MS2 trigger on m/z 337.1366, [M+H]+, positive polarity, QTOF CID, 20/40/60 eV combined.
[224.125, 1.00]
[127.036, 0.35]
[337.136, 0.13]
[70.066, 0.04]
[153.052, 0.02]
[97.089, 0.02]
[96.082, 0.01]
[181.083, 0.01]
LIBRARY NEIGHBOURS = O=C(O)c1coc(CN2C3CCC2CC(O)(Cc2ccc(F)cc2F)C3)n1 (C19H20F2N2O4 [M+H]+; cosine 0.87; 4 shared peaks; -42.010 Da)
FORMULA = C17H18F2N2O3
SMILES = O=C(O)c1coc(CN2CCC(Cc3c(F)cccc3F)CC2)n1
